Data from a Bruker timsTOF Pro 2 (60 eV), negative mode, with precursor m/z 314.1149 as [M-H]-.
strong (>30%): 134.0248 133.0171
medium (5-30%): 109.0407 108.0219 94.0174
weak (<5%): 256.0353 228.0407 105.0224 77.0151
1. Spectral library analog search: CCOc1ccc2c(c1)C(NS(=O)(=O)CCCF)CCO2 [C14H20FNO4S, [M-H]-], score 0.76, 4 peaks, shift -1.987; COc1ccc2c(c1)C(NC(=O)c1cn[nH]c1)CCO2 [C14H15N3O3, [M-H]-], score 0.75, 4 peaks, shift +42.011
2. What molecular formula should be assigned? C16H17N3O4
3. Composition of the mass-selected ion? C16H16N3O4-
4. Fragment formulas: 109.0407 C5H5N2O-, 108.0219 C4H2N3O-, 94.0174 C4H2N2O-
5. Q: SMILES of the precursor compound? COc1ccc2c(c1)C(NC(=O)c1cnc(OC)nc1)CCO2
6. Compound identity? 2-methoxy-N-[(4S)-6-methoxy-3,4-dihydro-2H-1-benzopyran-4-yl]pyrimidine-5-carboxamide
